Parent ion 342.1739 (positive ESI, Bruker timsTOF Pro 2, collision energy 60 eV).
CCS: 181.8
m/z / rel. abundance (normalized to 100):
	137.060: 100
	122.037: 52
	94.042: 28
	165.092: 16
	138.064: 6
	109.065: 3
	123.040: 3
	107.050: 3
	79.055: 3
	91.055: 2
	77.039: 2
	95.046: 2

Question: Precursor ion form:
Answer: [M+H]+
Question: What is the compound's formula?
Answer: C17H27NO4S
Question: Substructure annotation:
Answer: methoxy; tertiary amine; benzene ring
Question: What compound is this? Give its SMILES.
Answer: CCOc1cc(CN2CCC(C)(C)S(=O)(=O)CC2)ccc1OC
